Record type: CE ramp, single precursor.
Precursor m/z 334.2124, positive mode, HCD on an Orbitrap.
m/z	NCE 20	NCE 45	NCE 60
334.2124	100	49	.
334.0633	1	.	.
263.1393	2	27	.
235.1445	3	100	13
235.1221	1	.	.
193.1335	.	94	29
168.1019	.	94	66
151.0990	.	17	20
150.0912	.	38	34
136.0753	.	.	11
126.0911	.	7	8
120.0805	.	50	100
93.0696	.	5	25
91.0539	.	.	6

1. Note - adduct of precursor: [M+NH4]+
2. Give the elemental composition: C18H24N2O3
3. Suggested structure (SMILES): c1c2c(cc(OC)c1OC)CN(C1CCN(C3CC3)C1=O)CC2
